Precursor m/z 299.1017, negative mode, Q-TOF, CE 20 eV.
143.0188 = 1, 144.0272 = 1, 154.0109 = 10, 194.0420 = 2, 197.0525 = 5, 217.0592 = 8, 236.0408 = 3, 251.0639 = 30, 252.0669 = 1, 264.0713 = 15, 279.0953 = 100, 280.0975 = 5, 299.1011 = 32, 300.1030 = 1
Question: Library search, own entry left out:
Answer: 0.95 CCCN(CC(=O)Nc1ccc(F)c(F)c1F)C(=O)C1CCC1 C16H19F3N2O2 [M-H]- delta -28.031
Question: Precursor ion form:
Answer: [M-H]-
Question: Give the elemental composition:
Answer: C14H15F3N2O2
Question: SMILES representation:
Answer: CN(CC(=O)Nc1ccc(F)c(F)c1F)C(=O)C1CCC1
